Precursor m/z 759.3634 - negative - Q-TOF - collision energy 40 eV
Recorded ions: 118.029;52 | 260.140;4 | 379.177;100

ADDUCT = [2M-H]-
FORMULA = C21H24N4O3
SMILES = n1[nH]c2c(c1C(=O)N1CCC(Oc3cccc(C#N)c3)CC1)CC(C)OC2C
